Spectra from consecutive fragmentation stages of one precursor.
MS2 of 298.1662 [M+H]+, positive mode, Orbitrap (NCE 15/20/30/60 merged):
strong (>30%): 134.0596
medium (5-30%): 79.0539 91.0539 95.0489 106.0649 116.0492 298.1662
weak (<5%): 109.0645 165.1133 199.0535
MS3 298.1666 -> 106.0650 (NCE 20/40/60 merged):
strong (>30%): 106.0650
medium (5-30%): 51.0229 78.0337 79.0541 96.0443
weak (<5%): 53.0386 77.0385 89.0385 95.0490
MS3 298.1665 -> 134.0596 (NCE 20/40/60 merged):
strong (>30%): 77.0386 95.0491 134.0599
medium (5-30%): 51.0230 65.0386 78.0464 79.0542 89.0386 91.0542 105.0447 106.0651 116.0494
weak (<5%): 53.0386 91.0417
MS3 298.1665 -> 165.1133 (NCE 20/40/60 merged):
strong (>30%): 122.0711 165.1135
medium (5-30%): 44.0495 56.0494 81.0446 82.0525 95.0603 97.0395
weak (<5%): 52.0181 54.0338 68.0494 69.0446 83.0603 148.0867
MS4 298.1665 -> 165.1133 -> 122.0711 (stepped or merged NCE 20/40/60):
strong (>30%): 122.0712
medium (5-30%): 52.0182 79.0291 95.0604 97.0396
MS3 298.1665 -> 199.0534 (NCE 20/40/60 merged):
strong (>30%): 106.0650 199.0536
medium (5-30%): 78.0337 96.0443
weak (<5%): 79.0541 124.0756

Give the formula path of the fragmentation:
C16H20N5O+ -(C9H12N4O)-> C7H8N+
C16H20N5O+ -(C8H12N4)-> C8H8NO+
C16H20N5O+ -(C8H7NO)-> C8H13N4+ -(C2H5N)-> C6H8N3+
Formula:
C16H19N5O
Structure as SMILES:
n1ccncc1N1CCN(C(=O)c2ccccc2NC)CC1
